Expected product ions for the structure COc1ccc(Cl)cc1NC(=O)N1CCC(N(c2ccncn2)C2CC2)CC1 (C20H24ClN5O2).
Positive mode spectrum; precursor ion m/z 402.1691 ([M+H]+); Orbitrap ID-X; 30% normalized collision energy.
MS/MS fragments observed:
56.0492 24 C3H6N+
84.0804 246 C5H10N+
110.0597 60 C6H8NO+
136.0865 273 C7H10N3+
219.1603 46 C12H19N4+
225.0424 24 C10H10ClN2O2+
245.1397 999 C13H17N4O+
266.1742 25
402.1696 80 C20H25ClN5O2+
